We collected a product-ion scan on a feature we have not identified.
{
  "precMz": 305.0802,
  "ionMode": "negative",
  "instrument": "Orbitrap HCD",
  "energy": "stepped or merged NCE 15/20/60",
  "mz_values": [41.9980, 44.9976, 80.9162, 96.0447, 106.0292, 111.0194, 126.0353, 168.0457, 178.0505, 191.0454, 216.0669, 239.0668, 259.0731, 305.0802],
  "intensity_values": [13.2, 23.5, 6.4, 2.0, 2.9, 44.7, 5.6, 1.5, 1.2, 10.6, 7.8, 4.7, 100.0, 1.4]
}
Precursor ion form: [M+HCOO]-. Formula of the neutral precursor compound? C10H13FN2O5. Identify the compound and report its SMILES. CC1(F)C(O)C(CO)OC1n1ccc(=O)[nH]c1=O.
